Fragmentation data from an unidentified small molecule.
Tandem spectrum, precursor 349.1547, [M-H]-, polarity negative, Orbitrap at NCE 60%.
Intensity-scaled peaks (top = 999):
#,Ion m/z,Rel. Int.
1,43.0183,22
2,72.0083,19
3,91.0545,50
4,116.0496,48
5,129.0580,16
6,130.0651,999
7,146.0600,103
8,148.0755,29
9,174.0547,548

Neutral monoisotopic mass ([M-H]-): 349.1547 + 1.0073 = 350.1620 Da
26 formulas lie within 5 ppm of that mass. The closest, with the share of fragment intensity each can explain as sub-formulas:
C15H23N6O2P -0.1 ppm, 99%
C16H23ClN6O -0.6 ppm, 98%
C14H19FN8O2 +1.4 ppm, 99%
C21H22N2O3 -3.0 ppm, 99%
C12H24FN6O3P -3.4 ppm, 99%
Equal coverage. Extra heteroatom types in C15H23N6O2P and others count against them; C21H22N2O3 stands (-3.0 ppm, RDBE 12).
With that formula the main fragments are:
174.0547 C10H8NO2-, loss of C11H13NO
146.0600 C9H8NO-, loss of C12H13NO2
130.0651 C9H8N-, loss of C12H13NO3
116.0496 C8H6N-, loss of C13H15NO3
91.0545 C7H7-, loss of C14H14N2O3
Everything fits CCOC(=O)C(Cc1c[nH]c2ccccc12)NC(=O)c1ccc(C)cc1, a C21H22N2O3 molecule.
